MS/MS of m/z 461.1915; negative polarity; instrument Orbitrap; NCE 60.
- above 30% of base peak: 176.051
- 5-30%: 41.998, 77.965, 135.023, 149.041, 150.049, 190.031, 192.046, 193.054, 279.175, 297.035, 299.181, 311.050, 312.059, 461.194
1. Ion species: [M-H]-
2. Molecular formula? C24H31FN2O4S
3. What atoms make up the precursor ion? C24H30FN2O4S-
4. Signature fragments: 41.998 = cyanate
5. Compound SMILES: c1c(F)c(C(=O)NS(=O)(=O)N2CCC2)cc(C2CC2)c1OCC12CC3CC(CC(C3)C1)C2
